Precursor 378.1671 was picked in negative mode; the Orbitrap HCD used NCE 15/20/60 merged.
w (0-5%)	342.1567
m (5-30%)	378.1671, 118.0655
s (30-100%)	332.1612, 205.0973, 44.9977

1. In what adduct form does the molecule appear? [M+HCOO]-
2. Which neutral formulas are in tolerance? C17H23N3O4 (+0.1 ppm), C17H29ClFNS (-1.3 ppm), C14H27ClF3NO2 (+2.0 ppm), C18H19N7 (-3.9 ppm), C15H28NO5P (-4.8 ppm); 18 CHNOPSFCl formulas within 5 ppm
3. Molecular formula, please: C17H23N3O4
4. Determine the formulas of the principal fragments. 332.1612 C17H22N3O4-, 205.0973 C11H13N2O2-, 118.0655 C8H8N-, 44.9977 CHO2-
5. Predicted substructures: methoxy, urea, carbamate, benzene ring
6. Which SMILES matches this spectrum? COC(=O)N1CCc2ccc(NC(=O)NC3CCOCC3)cc2C1
